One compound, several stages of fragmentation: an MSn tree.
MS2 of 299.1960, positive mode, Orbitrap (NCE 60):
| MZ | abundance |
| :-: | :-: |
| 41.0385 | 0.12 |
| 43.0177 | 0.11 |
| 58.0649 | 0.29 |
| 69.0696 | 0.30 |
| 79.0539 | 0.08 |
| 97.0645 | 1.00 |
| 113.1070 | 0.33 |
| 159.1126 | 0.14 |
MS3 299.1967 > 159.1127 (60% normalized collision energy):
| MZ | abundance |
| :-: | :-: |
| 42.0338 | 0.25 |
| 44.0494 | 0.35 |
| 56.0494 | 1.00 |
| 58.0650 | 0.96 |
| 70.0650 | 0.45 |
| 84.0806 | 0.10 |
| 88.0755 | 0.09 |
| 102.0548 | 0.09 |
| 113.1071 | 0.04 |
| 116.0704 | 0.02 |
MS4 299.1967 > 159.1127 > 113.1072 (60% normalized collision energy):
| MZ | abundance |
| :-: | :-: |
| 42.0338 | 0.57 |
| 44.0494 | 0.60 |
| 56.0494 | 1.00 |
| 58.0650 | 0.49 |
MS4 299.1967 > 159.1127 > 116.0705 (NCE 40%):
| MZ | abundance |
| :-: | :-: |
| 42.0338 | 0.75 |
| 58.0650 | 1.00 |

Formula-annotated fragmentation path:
C15H27N2O4+ -(C8H12O2)-> C7H15N2O2+ -(CH2O2)-> C6H13N2+
C15H27N2O4+ -(C8H12O2)-> C7H15N2O2+ -(C2H5N)-> C5H10NO2+
- Adduct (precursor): [M+H]+
- Suggest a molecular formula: C15H26N2O4
- Elucidated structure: CC1OC(C)C(C(=O)N2CCCN(CC(=O)O)CC2)C1C
